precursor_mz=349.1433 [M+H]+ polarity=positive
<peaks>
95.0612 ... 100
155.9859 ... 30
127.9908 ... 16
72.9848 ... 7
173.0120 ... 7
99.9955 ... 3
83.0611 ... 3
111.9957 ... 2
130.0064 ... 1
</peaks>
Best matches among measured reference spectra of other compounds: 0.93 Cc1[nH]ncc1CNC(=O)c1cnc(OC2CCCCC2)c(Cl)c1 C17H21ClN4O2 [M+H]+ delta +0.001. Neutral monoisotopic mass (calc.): 348.1353. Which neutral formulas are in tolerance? C20H22F2OS (+0.2 ppm), C17H21ClN4O2 (+2.1 ppm), C10H17F5N6O2 (+7.8 ppm); 83 CHNOPSFCl formulas within 10 ppm. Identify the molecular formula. C17H21ClN4O2. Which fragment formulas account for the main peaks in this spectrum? 173.0120 C6H6ClN2O2+, 155.9859 C6H3ClNO2+, 127.9908 C5H3ClNO+, 95.0612 C5H7N2+. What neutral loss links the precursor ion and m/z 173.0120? C11H16N2. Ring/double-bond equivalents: 9. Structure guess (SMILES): Cc1[nH]cnc1CNC(=O)c1cnc(OC2CCCCC2)c(Cl)c1. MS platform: Bruker timsTOF Pro 2. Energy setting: 60 eV. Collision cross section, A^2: 197.7.
